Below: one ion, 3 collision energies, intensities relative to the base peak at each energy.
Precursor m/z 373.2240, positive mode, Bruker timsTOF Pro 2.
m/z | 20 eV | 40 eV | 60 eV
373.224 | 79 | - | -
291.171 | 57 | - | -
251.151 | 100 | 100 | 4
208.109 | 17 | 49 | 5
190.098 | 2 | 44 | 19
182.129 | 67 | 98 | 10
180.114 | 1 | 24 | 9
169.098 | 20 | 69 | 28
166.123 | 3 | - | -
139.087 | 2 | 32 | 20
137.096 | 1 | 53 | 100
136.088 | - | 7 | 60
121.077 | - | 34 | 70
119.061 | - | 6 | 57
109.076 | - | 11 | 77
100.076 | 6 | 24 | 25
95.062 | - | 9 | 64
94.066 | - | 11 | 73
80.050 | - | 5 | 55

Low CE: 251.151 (C12H19N4O2+) most intense. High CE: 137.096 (C9H13O+) most intense.
1. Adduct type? [M+H]+
2. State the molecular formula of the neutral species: C20H28N4O3
3. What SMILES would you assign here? Cc1cc(C)cc(OCCNC(=O)N2CCOC(C)(c3cnn(C)c3)C2)c1
